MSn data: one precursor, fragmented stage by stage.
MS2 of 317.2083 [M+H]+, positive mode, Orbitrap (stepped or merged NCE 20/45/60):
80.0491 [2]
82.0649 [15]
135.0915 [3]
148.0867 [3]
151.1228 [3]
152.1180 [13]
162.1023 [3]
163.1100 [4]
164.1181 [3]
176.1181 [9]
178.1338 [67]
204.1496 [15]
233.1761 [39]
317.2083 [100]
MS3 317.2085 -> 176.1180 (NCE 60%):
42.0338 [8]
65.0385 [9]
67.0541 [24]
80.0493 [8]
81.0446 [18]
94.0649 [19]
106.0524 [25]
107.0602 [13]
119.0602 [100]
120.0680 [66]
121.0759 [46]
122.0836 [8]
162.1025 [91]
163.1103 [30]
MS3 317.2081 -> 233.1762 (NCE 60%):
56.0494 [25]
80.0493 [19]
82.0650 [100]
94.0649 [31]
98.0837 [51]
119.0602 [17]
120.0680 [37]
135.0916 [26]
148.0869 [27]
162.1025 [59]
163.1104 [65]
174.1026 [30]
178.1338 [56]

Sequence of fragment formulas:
C16H25N6O+ -(C6H11N3O)-> C10H14N3+
C16H25N6O+ -(C3H4N2O)-> C13H21N4+
FORMULA	C16H24N6O
SMILES	CCc1c(C)nc(C)nc1N1CCN(Cc2nnc(C)o2)CC1
